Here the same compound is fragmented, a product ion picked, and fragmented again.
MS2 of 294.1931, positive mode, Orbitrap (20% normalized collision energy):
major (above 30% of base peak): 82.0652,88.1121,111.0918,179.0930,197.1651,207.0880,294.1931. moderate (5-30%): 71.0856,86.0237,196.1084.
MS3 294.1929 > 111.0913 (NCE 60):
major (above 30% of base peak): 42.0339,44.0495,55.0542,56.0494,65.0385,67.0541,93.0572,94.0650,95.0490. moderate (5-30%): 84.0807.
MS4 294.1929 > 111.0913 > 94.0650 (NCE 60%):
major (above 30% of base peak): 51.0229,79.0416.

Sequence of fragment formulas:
C14H24N5O2+ -(C8H13N3O2)-> C6H11N2+ -(H3N)-> C6H8N+
Ionized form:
[M+H]+
Give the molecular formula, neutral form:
C14H23N5O2
Annotation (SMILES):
CC(C)C(C)NC(=O)C1CCN(C(=O)c2cn[nH]n2)CC1
